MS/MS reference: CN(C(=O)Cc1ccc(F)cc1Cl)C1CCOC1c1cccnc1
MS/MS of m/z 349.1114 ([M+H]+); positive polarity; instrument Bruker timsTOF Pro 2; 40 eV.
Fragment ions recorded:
[120.082, 4];[121.066, 4];[130.066, 6];[131.051, 12];[143.007, 13];[148.077, 100];[149.109, 5];[161.109, 6];[179.119, 9];[202.044, 2]
